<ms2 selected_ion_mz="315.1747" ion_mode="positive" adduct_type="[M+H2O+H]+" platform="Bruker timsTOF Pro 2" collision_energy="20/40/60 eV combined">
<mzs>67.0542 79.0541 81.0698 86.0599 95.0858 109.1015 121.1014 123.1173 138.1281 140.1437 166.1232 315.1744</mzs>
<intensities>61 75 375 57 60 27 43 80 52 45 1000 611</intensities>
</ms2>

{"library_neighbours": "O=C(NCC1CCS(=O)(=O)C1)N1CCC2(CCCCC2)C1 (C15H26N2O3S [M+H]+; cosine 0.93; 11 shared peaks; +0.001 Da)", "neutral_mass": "296.1558", "formula": "C15H24N2O2S", "smiles": "C1CCCCCN1C(=O)C1CSCN1C(=O)C1CCC1"}
